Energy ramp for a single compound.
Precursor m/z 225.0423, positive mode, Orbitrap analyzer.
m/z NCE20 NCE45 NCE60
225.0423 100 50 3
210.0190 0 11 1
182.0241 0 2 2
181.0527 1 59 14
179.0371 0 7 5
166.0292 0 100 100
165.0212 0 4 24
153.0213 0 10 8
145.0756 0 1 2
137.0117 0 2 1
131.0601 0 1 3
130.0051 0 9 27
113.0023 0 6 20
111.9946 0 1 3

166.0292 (C8H7ClN2+) becomes the base peak at high energy, while 225.0423 (C10H10ClN2O2+) holds that role at low energy.
Question: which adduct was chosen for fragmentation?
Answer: [M+H]+
Question: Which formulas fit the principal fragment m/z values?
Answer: 210.0190 C9H7ClN2O2+; 181.0527 C9H10ClN2+; 166.0292 C8H7ClN2+; 165.0212 C8H6ClN2+
Question: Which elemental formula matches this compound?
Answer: C10H9ClN2O2
Question: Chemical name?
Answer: 6-chloro-2-ethylimidazo[1,2-a]pyridine-3-carboxylic acid
Question: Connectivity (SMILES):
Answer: CCc1nc2ccc(Cl)cn2c1C(=O)O
